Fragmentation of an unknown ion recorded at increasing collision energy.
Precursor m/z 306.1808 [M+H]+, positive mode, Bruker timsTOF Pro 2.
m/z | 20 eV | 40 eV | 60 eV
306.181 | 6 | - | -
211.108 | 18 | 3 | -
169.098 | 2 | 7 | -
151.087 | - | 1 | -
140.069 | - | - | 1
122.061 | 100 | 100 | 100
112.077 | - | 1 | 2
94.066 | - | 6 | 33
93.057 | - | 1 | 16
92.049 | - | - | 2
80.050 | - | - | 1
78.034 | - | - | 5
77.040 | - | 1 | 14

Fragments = 211.108 C10H15N2O3+, 122.061 C7H8NO+, 94.066 C6H8N+, 93.057 C6H7N+, 77.040 C6H5+
Formula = C16H23N3O3
Smiles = CC(=O)N1CCOC2CCN(C(=O)c3c(C)ccn3C)CC21
